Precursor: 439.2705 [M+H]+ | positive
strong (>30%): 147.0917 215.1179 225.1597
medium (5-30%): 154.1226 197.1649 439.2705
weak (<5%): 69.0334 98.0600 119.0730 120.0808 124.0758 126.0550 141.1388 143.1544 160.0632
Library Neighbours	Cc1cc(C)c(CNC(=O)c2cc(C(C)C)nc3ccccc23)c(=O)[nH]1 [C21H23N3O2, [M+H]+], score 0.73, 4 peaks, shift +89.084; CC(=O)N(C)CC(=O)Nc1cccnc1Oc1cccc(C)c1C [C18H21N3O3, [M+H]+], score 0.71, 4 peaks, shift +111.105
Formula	C25H34N4O3
Rdbe	11
Smiles	CCCCN1CCN(C(=O)C2CC(=O)N(c3ccc4c(c3)CCN4C(=O)C3CC3)C2)CC1
Name	4-(4-BUTYLPIPERAZINE-1-CARBONYL)-1-(1-CYCLOPROPANECARBONYL-2,3-DIHYDRO-1H-INDOL-5-YL)PYRROLIDIN-2-ONE
Instrument	Orbitrap ID-X
Collision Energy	NCE 20/30/60 merged
